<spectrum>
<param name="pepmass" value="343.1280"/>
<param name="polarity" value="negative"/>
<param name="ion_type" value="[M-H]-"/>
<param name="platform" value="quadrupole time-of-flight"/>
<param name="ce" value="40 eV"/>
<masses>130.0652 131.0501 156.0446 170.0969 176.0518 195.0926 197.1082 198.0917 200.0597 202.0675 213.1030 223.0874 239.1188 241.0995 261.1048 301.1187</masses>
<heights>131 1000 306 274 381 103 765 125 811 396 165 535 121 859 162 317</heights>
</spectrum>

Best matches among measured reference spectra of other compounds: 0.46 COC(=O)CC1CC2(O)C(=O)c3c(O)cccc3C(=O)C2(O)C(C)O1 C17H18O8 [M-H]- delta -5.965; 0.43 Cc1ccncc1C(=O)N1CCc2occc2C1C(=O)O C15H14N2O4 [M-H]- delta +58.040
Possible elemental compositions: C16H19F3N2O3 (+1.5 ppm), C22H20N2S (+1.6 ppm), C14H19ClF2N6 (+7.3 ppm); 71 CHNOPSFCl formulas within 10 ppm
Formula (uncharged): C16H19F3N2O3
Which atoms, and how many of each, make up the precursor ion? C16H18F3N2O3-
Structure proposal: CC(=O)N1CC(O)CC1C(=O)NC(c1cccc(C)c1)C(F)(F)F
